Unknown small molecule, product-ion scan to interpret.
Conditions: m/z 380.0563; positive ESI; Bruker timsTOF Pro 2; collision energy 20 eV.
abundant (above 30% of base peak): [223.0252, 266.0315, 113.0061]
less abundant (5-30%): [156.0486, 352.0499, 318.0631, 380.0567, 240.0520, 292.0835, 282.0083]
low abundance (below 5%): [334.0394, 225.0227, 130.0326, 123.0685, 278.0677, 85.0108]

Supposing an [M+H]+ ion, M works out to 380.0563 - 1.0073 = 379.0490 Da.
Considering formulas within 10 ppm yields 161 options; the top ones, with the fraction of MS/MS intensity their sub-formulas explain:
C16H9N7O3S +0.7 ppm, 100%
C8H10F5N7O3S +1.1 ppm, 100%
C12H14FN3O8S +1.2 ppm, 100%
C9H19Cl2N5O5S +1.7 ppm, 100%
C13H13ClF3N5OS +2.3 ppm, 100%
Spectrum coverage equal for C13H13ClF3N5OS and C16H9N7O3S. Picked C13H13ClF3N5OS, +2.3 ppm, RDBE 8.
Taking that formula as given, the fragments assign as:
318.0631 C11H11F3N5OS+, loss of C2H3Cl
223.0252 C8H7ClF3N2+, loss of C5H7N3OS
Parts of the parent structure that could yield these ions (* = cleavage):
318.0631 *c1cc(C(F)(F)F)cnc1NCCNC(=O)c1snnc1*
223.0252 *CCNc1ncc(C(F)(F)F)cc1Cl
Annotated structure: N-(2-{[3-chloro-5-(trifluoromethyl)pyridin-2-yl]amino}ethyl)-4-ethyl-1,2,3-thiadiazole-5-carboxamide (C13H13ClF3N5OS), CCc1nnsc1C(=O)NCCNc1ncc(C(F)(F)F)cc1Cl
Heads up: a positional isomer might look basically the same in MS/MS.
